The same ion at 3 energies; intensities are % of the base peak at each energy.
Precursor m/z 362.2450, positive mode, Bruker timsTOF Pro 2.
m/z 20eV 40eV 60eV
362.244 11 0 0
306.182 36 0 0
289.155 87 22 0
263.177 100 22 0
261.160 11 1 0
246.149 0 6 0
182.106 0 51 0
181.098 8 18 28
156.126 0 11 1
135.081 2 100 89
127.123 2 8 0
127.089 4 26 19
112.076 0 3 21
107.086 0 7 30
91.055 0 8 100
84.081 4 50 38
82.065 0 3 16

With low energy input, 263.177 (C15H23N2O2+) is the prominent product ion; with high energy input, 91.055 (C7H7+) is.
Adduct: [M+H]+
Fragments: 306.182 C16H24N3O3+, 289.155 C16H21N2O3+, 263.177 C15H23N2O2+, 261.160 C15H21N2O2+, 182.106 C9H14N2O2+, 181.098 C9H13N2O2+, 156.126 C8H16N2O+, 135.081 C9H11O+
Formula: C20H31N3O3
Smiles: Cc1cccc(OC(C)C(=O)NC2CCN(C(=O)NC(C)(C)C)CC2)c1
